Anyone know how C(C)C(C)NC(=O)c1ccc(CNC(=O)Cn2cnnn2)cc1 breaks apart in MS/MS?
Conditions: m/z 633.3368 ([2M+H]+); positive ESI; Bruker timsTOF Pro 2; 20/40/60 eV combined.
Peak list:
strong (>30%): 216.076 317.173 [C15H21N6O2+]
medium (5-30%): 105.070 134.060 [C8H8NO+] 190.124 [C12H16NO+] 244.084 [C11H10N5O2+]
weak (<5%): 91.056 [C7H7+] 104.051 [C7H6N+] 105.033 [C7H5O+] 106.065 [C7H8N+] 118.041 159.058 162.128 [C11H16N+] 174.055 [C10H8NO2+] 188.081
Collision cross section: 236.9
